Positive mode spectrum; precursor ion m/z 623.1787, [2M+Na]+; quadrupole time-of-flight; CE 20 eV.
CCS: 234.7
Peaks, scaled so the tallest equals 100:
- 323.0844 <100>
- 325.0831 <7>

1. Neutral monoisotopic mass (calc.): 300.0944
2. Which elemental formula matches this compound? C13H17FN2O3S
